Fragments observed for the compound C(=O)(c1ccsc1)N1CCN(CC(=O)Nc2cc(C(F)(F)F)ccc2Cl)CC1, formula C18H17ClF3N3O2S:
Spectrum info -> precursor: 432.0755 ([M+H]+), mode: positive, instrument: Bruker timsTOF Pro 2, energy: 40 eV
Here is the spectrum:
- up to 5%: 82.995 [C4H3S+] 99.092 [C5H11N2+] 180.048 [C9H10NOS+]
- 5 to 30%: 154.033 [C7H8NOS+] 209.075
- over 30%: 110.990 [C5H3OS+]
